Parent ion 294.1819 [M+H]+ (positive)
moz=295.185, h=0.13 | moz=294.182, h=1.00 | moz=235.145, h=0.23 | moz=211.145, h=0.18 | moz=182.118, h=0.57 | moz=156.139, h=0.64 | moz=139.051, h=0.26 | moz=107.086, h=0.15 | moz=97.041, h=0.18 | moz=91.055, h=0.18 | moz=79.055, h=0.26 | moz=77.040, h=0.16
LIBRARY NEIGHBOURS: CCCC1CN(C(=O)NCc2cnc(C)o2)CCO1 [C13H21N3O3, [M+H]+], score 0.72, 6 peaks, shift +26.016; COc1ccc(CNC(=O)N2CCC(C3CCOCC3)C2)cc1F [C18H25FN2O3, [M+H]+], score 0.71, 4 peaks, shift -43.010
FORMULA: C15H23N3O3
FRAGMENTS: 211.145 C11H19N2O2+; 182.118 C10H16NO2+; 156.139 C9H18NO+; 139.051 C6H7N2O2+; 97.041 C4H5N2O+; 91.055 C7H7+; 79.055 C6H7+; 77.040 C6H5+
SMILES: COCC1(C2CCC2)CN(C(=O)NCc2cnc(C)o2)C1
INSTRUMENT: Bruker timsTOF Pro 2
COLLISION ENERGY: 20/40/60 eV combined
CCS: 179.7
